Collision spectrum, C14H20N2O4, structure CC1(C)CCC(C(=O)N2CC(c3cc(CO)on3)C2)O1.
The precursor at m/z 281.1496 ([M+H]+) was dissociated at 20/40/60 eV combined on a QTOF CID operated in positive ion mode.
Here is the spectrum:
#,peak_mz,INTENSITY,label
1,77.039,0.049,C6H5+
2,79.054,0.266,C6H7+
3,80.049,0.058,C5H6N+
4,81.070,0.875,C6H9+
5,82.029,0.053,C4H4NO+
6,95.060,0.027,C5H7N2+
7,99.081,0.520,C6H11O+
8,108.045,0.027,C6H6NO+
9,109.065,0.070,C7H9O+
10,126.055,0.266,C6H8NO2+
11,155.082,1.000,C7H11N2O2+
12,181.062,0.044,C8H9N2O3+
13,263.139,0.175,C14H19N2O3+
14,281.149,0.715,C14H21N2O4+
CCS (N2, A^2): 168.2
